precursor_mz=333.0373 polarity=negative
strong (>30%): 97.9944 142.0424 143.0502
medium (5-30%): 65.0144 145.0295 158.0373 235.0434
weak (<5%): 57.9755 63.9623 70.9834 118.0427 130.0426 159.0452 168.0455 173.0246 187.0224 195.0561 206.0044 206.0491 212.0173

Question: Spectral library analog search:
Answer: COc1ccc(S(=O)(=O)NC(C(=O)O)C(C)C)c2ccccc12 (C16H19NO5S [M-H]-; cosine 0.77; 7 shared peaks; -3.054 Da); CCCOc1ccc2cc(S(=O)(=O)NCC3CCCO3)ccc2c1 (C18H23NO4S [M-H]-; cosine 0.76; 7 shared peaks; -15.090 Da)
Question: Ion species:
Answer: [M-H]-
Question: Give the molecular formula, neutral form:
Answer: C15H14N2O3S2
Question: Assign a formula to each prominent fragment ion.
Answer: 235.0434 C12H11O3S-, 143.0502 C10H7O-, 142.0424 C10H6O-, 97.9944 C3H2N2S-
Question: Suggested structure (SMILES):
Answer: CCOc1ccc(S(=O)(=O)Nc2nccs2)c2ccccc12
Question: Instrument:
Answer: Orbitrap ID-X
Question: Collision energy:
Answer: 60% (normalized)
